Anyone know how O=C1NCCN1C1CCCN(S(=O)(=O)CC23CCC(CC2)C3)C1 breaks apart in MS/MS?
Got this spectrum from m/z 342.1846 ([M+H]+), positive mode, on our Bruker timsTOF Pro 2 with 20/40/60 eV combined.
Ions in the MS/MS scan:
342.185 ... 100 = C16H28N3O3S+ | 278.224 ... 78 | 109.102 ... 43 = C8H13+ | 198.070 ... 20 = C8H12N3OS+ | 192.175 ... 14 | 170.130 ... 6 = C8H16N3O+ | 81.071 ... 6 = C6H9+ | 84.081 ... 6 = C5H10N+ | 168.114 ... 5 = C8H14N3O+ | 216.081 ... 4
CCS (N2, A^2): 180.1
